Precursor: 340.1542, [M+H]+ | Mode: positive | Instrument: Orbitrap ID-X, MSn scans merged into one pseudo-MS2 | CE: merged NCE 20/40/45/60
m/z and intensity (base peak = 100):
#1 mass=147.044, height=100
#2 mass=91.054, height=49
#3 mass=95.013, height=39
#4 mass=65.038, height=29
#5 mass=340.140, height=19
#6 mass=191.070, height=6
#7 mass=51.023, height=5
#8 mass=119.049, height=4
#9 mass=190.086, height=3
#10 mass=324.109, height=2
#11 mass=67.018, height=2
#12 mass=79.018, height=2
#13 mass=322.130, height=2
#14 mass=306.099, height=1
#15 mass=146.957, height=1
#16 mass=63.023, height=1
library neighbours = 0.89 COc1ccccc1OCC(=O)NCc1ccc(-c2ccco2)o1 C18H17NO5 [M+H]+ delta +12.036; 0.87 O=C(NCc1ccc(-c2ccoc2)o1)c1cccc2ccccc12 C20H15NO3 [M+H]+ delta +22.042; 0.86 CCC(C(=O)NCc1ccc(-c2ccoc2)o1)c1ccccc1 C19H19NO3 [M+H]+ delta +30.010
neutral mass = 339.1471
formula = C20H21NO4
fragments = 147.044 C9H7O2+, 119.049 C8H7O+, 91.054 C7H7+, 65.038 C5H5+, 51.023 C4H3+
rdbe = 11
groups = amide; benzene ring; furan
smiles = CC(C)c1ccc(OCC(=O)NCc2ccc(-c3ccco3)o2)cc1
